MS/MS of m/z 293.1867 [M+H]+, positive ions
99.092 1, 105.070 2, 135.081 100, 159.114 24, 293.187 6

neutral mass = 292.1787
formula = C16H24N2O3
fragments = 159.114 C7H15N2O2+, 135.081 C9H11O+
smiles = COc1ccccc1C(C)N1CCN(CCC(=O)O)CC1
instrument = Bruker timsTOF Pro 2
collision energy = 20 eV
ccs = 169.3
